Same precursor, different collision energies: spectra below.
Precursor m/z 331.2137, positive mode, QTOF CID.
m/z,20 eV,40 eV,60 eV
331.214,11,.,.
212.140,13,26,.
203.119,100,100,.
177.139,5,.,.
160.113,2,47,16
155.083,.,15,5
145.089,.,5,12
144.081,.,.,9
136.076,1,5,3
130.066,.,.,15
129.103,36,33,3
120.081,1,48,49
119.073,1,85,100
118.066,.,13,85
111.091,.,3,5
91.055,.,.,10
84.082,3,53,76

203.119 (C12H15N2O+) dominates at low energy and 119.073 (C8H9N+) at high energy.
Question: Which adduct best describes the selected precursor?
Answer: [M+H]+
Question: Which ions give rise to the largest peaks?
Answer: 212.140 C10H18N3O2+, 203.119 C12H15N2O+, 160.113 C11H14N+, 155.083 C7H11N2O2+, 145.089 C10H11N+, 130.066 C9H8N+, 129.103 C6H13N2O+, 120.081 C8H10N+
Question: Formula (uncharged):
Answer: C18H26N4O2
Question: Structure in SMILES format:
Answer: c1cccc2c1CCN2C(C)CNC(=O)NC1CCCCNC1=O
Question: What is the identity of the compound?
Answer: 3-[2-(2,3-dihydro-1H-indol-1-yl)propyl]-1-(2-oxoazepan-3-yl)urea
